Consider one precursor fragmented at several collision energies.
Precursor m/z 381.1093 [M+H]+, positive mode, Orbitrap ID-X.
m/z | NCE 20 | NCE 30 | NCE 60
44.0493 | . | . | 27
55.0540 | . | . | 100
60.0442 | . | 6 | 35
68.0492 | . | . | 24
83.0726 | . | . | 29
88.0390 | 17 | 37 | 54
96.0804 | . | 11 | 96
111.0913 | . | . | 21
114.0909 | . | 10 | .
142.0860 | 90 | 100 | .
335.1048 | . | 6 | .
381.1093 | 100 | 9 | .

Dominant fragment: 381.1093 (C15H20F3N2O4S+) at low energy, 55.0540 (C4H7+) at high energy.
Determine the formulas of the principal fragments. 142.0860 C7H12NO2+, 111.0913 C6H11N2+, 96.0804 C6H10N+, 88.0390 C3H6NO2+, 83.0726 C5H9N+, 68.0492 C4H6N+, 60.0442 C2H6NO+, 55.0540 C4H7+. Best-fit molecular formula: C15H19F3N2O4S. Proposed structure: Cc1cc(C(F)(F)F)ccc1S(=O)(=O)NC1CCN(CC(=O)O)CC1.
